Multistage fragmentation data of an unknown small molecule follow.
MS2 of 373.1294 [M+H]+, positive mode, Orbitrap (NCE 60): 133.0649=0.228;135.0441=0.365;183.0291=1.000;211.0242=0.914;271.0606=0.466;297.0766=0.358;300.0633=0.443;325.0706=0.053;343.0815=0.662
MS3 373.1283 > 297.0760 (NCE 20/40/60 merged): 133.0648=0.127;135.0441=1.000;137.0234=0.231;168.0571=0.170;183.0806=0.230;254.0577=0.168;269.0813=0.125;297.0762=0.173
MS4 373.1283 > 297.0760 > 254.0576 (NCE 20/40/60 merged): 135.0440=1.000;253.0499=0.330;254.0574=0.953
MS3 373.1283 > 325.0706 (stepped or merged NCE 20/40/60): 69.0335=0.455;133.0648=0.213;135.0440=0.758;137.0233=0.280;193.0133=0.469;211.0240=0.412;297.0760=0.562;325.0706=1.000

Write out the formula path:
C20H21O7+ -(C3H8O2)-> C17H13O5+ -(C2H3O)-> C15H10O4+
C20H21O7+ -(C2H8O)-> C18H13O6+
Formula: C20H20O7
Class: Flavonoids / O-methylated flavonoids
Np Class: Shikimates and Phenylpropanoids / Flavonoids
Smiles: COc1ccc(-c2cc(=O)c3c(OC)c(OC)c(OC)c(OC)c3o2)cc1
Name: Tangeretin
Reported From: Citrus reticulata, Citrus deliciosa and 31 more
